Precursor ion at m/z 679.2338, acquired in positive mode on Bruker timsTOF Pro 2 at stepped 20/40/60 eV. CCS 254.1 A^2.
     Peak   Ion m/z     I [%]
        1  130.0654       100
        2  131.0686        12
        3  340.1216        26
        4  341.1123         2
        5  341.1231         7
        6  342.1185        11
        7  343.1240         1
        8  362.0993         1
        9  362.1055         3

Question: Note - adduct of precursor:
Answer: [2M+H]+
Question: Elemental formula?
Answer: C19H18ClN3O
Question: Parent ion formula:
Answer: C38H37Cl2N6O2+
Question: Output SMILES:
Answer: C1(=O)C(NCc2cccc3[nH]ccc23)CCN1c1ccc(Cl)cc1
